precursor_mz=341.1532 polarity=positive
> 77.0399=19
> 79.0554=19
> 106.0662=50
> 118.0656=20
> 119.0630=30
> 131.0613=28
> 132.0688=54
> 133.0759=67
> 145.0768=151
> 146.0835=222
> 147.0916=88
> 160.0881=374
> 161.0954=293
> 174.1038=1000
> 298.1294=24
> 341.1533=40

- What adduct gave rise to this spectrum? [M+H]+
- Molecule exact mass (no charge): 340.1448
- Molecular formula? C17H17FN6O
- Which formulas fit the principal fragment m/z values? 147.0916 C9H11N2+, 133.0759 C8H9N2+
- Rings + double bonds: 12
- Structural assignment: Cc1ccc(NCC(=O)Nc2cccc(F)c2)cc1-n1nnnc1C
- Instrument: Bruker timsTOF Pro 2
- Collision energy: 20/40/60 eV combined
- CCS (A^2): 181.4
